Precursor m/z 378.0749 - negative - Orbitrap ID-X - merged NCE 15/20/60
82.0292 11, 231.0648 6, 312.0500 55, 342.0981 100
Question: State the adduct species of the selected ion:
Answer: [M+Cl]-
Question: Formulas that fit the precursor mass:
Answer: C18H17NO6 (-0.3 ppm), C11H14FN7O5 (+4.2 ppm), C8H19Cl2N9O2 (+4.7 ppm), C9H16F3N7O2S (+4.9 ppm); 37 CHNOPSFCl formulas within 5 ppm
Question: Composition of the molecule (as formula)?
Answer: C18H17NO6
Question: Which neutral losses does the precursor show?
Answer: ClH (hydrogen chloride) to 342.0981
Question: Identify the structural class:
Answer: Benzene and substituted derivatives
Question: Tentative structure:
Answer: CC(=O)c1c(O)c(C)c(O)c2c1OC1=CC(=O)C(=C(C)N)C(=O)C12C
Question: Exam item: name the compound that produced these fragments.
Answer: Usenamine A
Question: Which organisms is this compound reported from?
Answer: Dolichousnea longissima
